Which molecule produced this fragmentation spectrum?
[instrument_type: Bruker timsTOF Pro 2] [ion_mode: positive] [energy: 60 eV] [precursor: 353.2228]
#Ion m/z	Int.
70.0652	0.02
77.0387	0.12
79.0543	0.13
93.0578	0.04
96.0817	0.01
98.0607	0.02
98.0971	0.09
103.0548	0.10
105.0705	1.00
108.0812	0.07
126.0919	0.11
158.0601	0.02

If [M+H]+ is correct, the neutral compound is 353.2228 - 1.0073 = 352.2155 Da.
Of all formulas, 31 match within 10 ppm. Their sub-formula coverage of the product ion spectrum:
C22H28N2O2 +1.3 ppm, 100%
C19H29FN2O3 -2.0 ppm, 99%
C15H25FN8O +5.6 ppm, 100%
C19H32N2O2S -8.3 ppm, 99%
C18H24N8 +8.9 ppm, 92%
Coverage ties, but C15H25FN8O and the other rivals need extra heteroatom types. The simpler C22H28N2O2 is right (+1.3 ppm; RDBE 10).
Fragment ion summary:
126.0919 C7H12NO+, loss of C15H17NO
105.0705 C8H9+, loss of C14H20N2O2
103.0548 C8H7+, loss of C14H22N2O2
79.0543 C6H7+, loss of C16H22N2O2
77.0387 C6H5+, loss of C16H24N2O2; phenyl
Fragment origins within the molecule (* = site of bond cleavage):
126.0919 *C(=O)C1CCN(C)CC1
105.0705 *Cc1cccc(C)c1
103.0548 *Cc1cccc(C)c1
Match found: C22H28N2O2 / Cc1cccc(COc2ccc(CNC(=O)C3CCN(C)CC3)cc2)c1
